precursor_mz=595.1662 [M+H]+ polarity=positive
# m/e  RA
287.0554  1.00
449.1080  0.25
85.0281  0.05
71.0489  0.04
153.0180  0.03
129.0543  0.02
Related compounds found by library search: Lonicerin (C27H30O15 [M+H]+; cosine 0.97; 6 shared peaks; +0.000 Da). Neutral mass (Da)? 594.1585. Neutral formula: C27H30O15. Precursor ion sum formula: C27H31O15+. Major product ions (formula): 449.1080 C21H21O11+, 287.0554 C15H11O6+, 85.0281 C4H5O2+, 71.0489 C4H7O+. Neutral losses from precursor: C6H10O4 (an anhydro-deoxyhexose) to 449.1080. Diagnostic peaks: 153.0180 = flavonoid A-ring RDA ion (1,3A+). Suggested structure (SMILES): CC1OC(OCC2OC(Oc3cc(O)c4c(=O)cc(-c5ccc(O)c(O)c5)oc4c3)C(O)C(O)C2O)C(O)C(O)C1O. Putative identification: Luteolin 7-rutinoside. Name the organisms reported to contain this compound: Mentha x piperita, Cynara cardunculus, Trachycarpus wagnerianus, Trachycarpus fortunei and 6 more. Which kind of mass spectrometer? Orbitrap ID-X. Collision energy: stepped or merged NCE 20/30/60.
